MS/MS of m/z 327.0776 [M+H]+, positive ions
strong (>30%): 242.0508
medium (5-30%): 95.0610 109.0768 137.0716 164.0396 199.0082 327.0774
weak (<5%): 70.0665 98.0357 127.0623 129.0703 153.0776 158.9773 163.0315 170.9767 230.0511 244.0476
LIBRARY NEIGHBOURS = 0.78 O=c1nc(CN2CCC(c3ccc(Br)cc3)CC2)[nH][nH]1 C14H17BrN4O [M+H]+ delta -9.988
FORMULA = C14H16Cl2N4O
FRAGMENTS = 242.0508 C12H14Cl2N+; 199.0082 C10H9Cl2+; 164.0396 C10H9Cl+; 163.0315 C10H8Cl+; 70.0665 C4H8N+
SMILES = c1(C2CCN(Cc3nc(=O)[nH][nH]3)CC2)ccc(Cl)cc1Cl
INSTRUMENT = Bruker timsTOF Pro 2
COLLISION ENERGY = 40 eV
CCS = 179.3
